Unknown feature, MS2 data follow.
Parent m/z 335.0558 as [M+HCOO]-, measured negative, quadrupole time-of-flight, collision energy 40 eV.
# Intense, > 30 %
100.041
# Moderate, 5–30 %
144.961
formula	C12H16Cl2N2O2
rdbe	5
smiles	c1(Cl)ccc(Cl)cc1C(C)NC(=O)NCC(C)O
name	1-[(1S)-1-(2,5-dichlorophenyl)ethyl]-3-[(2R)-2-hydroxypropyl]urea
